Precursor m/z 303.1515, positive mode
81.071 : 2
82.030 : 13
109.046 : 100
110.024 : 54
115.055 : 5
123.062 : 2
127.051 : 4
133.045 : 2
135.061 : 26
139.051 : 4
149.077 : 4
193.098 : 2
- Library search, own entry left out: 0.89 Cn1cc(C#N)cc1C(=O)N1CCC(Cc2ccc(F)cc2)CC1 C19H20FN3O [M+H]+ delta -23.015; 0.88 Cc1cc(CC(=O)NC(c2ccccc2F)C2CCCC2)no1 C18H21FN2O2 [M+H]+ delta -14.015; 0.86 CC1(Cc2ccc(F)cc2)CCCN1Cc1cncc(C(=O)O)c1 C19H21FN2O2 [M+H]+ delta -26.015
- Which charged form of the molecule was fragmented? [M+H]+
- Mass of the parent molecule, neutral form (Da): 302.1431
- Formula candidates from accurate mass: C10H19FN8S (+1.6 ppm), C8H21F2N6O2P (+3.5 ppm), C17H19FN2O2 (+3.9 ppm), C14H23FN2O2S (-7.3 ppm); 34 CHNOPSFCl formulas within 10 ppm
- What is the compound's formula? C17H19FN2O2
- Which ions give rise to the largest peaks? 135.061 C9H8F+, 110.024 C5H4NO2+, 109.046 C7H6F+
- Structure, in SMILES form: Cc1cc(C(=O)N2CCCCC2Cc2ccc(F)cc2)on1
- Which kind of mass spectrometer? Bruker timsTOF Pro 2
- Which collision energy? 40 eV
